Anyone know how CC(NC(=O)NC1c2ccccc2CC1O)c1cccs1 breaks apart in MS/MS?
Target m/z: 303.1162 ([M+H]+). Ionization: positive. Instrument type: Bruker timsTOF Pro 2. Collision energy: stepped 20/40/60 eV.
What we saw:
# intense (over 30%)
111.027 [C6H7S+] / 133.065 [C9H9O+]
# moderate (5 to 30%)
77.039 [C6H5+] / 79.054 [C6H7+] / 87.055 [C3H7N2O+] / 105.070 [C8H9+] / 115.055 [C9H7+] / 150.092 [C9H12NO+]
# faint (up to 5%)
67.055 / 91.055 [C7H7+] / 103.055 [C8H7+]
CCS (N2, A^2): 164.3
